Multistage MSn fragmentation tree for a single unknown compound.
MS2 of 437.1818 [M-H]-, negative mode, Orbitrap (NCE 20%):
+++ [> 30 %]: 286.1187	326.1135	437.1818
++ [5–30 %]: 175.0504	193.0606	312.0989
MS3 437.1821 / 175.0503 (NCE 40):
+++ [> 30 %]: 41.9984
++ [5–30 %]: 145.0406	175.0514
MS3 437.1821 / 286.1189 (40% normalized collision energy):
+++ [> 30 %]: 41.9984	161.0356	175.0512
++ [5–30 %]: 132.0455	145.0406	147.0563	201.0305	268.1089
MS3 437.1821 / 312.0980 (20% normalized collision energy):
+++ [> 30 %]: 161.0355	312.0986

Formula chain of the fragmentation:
C23H25N4O5-, minus C14H18N2O3 gives C9H7N2O2-
C23H25N4O5-, minus C8H9NO2 gives C15H16N3O3-
C23H25N4O5-, minus C7H11NO gives C16H14N3O4-
State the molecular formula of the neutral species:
C23H26N4O5
Structure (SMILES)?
O=C(CCn1c(=O)c2ccccc2n(CC(=O)NC2CCCC2)c1=O)NCc1ccco1
